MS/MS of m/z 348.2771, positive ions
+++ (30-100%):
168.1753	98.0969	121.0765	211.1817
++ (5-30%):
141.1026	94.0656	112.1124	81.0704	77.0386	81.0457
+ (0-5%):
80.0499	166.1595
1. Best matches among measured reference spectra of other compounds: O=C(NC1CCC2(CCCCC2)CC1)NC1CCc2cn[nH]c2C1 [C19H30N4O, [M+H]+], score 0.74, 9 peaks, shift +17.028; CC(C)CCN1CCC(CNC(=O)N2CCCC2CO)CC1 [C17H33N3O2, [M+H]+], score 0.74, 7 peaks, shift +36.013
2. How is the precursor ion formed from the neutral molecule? [M+H]+
3. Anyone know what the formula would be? C19H33N5O
4. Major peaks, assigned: 168.1753 C11H22N+; 121.0765 C7H9N2+; 98.0969 C6H12N+
5. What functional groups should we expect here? tertiary amine, urea, piperidine, pyrazole
6. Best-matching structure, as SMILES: CC(C)CCN1CCC(CNC(=O)NC2CCc3cn[nH]c3C2)CC1
7. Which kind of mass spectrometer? Bruker timsTOF Pro 2
8. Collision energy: 60 eV
9. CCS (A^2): 263.9
